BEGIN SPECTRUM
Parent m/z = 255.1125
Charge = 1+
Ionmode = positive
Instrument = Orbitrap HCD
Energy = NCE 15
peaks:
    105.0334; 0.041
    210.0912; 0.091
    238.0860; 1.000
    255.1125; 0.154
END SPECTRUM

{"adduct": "[M+H]+", "neutral_losses": "H3N (ammonia) to 238.0860, CH3NO (formamide (or NH3 + CO)) to 210.0912", "formula": "C15H14N2O2", "smiles": "C(C(N)=O)c1cccc(C(=O)c2ccccc2)c1N", "name": "Nepafenac"}
